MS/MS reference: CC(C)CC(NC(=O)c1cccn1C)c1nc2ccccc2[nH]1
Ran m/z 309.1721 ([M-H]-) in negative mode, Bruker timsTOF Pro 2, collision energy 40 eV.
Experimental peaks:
STRONG (over 30%): 123.0565 [C6H7N2O-] / 185.1090 [C12H13N2-]
MEDIUM (5 to 30%): 117.0452 [C7H5N2-] / 130.0533 [C8H6N2-] / 144.0573 [C8H6N3-] / 170.0842 [C11H10N2-]
CCS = 182.8
